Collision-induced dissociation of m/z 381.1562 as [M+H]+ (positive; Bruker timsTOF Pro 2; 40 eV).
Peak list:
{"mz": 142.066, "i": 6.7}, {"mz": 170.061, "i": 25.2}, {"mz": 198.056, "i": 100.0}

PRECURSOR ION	C20H21N4O4+
FORMULA	C20H20N4O4
GROUPS	amide, methoxy, benzene ring, pyridine, pyrrolidine
SMILES	COC1CC(c2nnc(C)o2)N(C(=O)c2ccc(Oc3ccccc3)nc2)C1
